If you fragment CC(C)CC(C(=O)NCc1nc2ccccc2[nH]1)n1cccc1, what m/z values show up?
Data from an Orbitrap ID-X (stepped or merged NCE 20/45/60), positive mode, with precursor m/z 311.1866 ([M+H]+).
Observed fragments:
BIG PEAKS (over 30%): 80.0491	94.0647	131.0600	136.1117	311.1866
MID-SIZE PEAKS (5 to 30%): 105.0694	120.0804	162.0909
SMALL PEAKS (up to 5%): 104.0490	148.0865	190.0855	216.1496
